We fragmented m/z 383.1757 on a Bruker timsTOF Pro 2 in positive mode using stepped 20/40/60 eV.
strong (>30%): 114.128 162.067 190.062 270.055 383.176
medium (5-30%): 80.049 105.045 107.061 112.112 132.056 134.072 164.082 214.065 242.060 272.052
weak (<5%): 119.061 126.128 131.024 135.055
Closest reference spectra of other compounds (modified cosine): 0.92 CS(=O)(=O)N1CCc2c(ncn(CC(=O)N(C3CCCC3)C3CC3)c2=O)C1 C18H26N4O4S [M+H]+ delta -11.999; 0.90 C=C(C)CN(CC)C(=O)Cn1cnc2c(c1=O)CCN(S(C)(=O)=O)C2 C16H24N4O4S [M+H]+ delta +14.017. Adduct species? [M+H]+. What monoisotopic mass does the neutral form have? 382.1675. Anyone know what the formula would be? C17H26N4O4S. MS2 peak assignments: 270.055 C10H12N3O4S+, 190.062 C9H8N3O2+, 162.067 C8H8N3O+, 114.128 C7H16N+, 107.061 C6H7N2+. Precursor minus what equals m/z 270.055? C7H15N. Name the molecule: 3-[2-(2,6-dimethylpiperidin-1-yl)-2-oxoethyl]-7-methanesulfonyl-3H,4H,5H,6H,7H,8H-pyrido[3,4-d]pyrimidin-4-one. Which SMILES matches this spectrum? CC1CCCC(C)N1C(=O)Cn1cnc2c(c1=O)CCN(S(C)(=O)=O)C2.
